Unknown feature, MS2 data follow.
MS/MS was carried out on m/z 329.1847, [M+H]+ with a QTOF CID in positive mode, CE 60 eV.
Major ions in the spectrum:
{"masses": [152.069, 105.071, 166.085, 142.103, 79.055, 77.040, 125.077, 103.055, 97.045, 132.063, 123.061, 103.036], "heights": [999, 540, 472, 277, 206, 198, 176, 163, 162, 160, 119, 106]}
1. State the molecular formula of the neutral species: C17H23F3N2O
2. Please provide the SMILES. CC1(C)CN(C(=O)NCCc2ccccc2)CCC1C(F)(F)F
